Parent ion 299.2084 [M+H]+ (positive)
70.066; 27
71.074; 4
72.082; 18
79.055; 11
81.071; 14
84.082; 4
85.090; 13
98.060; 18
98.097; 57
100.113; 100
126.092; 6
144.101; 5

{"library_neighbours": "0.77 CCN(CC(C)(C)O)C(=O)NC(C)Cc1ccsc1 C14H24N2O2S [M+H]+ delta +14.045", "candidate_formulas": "C14H26N4O3 (+2.1 ppm), C12H28F2N4S (+2.8 ppm), C8H27N8O2P (+5.6 ppm), C14H26F4N2 (-7.0 ppm), C14H29ClF2N2 (+8.0 ppm); 8 CHNOPSFCl formulas within 10 ppm", "formula": "C14H26N4O3", "fragments": "100.113 C6H14N+; 98.097 C6H12N+; 98.060 C5H8NO+; 72.082 C4H10N+; 70.066 C4H8N+", "name": "1-[(5-tert-butyl-1,2,4-oxadiazol-3-yl)methyl]-3-ethyl-3-(2-hydroxy-2-methylpropyl)urea", "smiles": "CCN(CC(C)(C)O)C(=O)NCc1noc(C(C)(C)C)n1", "instrument": "Bruker timsTOF Pro 2", "collision_energy": "60 eV", "ccs": "175.5"}
